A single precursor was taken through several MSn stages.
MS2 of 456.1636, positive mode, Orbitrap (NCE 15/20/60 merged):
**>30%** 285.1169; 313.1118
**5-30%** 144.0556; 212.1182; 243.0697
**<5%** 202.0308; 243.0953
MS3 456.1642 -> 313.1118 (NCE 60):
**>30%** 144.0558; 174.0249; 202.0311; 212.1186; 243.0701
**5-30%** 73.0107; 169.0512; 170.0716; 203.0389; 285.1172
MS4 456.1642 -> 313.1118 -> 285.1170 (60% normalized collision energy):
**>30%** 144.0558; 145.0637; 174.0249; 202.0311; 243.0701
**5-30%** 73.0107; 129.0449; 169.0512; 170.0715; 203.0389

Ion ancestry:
C21H26N7OS2+ -(C5H9N3S)-> C16H17N4OS+ -(CO)-> C15H17N4S+
Q: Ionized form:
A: [M+H]+
Q: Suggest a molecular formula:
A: C21H25N7OS2
Q: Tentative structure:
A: CCCc1nnc(NC(=O)C(CC)Sc2nnc3c4ccccc4n(CCC)c3n2)s1
